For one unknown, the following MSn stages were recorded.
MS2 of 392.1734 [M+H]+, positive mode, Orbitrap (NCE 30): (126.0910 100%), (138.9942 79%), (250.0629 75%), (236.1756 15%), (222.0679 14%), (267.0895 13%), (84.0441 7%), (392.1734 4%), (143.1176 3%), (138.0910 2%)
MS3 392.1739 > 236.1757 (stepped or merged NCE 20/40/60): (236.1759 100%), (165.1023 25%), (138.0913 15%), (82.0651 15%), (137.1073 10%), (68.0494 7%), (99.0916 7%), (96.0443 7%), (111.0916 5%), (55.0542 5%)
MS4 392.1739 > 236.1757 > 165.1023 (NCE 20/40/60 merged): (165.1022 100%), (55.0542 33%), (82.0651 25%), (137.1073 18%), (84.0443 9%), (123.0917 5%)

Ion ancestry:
C20H27ClN3O3+ -(C7H5ClO2)-> C13H22N3O+ -(C4H9N)-> C9H13N2O+
Q: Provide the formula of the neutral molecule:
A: C20H26ClN3O3
Q: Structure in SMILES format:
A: CC(C)N1CC(NC(=O)C2CCCN(C(=O)c3ccc(Cl)cc3)C2)CC1=O
